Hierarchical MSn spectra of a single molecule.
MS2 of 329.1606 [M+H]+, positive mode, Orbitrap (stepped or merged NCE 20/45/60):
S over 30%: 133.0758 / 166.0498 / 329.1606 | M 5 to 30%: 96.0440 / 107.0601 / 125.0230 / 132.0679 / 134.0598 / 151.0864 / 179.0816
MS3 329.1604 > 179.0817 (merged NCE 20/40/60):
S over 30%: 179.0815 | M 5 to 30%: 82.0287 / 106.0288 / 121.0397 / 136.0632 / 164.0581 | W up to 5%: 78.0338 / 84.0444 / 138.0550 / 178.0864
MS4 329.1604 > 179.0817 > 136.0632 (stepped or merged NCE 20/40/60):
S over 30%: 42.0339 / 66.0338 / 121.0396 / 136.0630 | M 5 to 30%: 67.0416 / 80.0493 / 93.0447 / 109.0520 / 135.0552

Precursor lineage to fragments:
C17H21N4O3+ -(C8H10N2O)-> C9H11N2O2+ -(C2H3O)-> C7H8N2O+
FORMULA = C17H20N4O3
SMILES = c1ccc(N2CC(N(C)C(=O)c3cn(C)c(=O)cc3OC)C2)nc1
